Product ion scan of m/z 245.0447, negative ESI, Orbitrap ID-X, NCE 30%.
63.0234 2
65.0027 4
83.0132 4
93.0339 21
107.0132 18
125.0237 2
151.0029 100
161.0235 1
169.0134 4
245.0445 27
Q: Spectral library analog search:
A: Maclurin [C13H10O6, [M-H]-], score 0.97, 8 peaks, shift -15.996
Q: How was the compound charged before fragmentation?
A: [M-H]-
Q: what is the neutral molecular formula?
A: C13H10O5
Q: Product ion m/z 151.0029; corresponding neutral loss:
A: C6H6O
Q: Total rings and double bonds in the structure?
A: 9
Q: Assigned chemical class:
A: Benzene and substituted derivatives
Q: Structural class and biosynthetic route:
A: Polyketides; Phloroglucinols; Acyl phloroglucinols
Q: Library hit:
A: iriflophenone
Q: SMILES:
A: O=C(c1ccc(O)cc1)c1c(O)cc(O)cc1O
Q: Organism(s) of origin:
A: Iris potaninii, Iris domestica
